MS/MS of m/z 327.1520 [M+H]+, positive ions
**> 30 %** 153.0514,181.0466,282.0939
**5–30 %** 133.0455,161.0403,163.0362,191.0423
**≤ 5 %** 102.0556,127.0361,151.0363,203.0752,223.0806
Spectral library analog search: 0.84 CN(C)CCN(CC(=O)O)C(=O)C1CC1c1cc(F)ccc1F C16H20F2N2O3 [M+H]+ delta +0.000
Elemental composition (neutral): C16H20F2N2O3
Rings/DBs: 7
Structure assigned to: 2-{1-[2-(2,3-difluorophenyl)cyclopropyl]-N-[2-(dimethylamino)ethyl]formamido}acetic acid
Putative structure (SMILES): C(C(=O)O)N(CCN(C)C)C(=O)C1CC1c1cccc(F)c1F
Which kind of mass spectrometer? Bruker timsTOF Pro 2
Which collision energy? 40 eV
CCS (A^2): 172.0
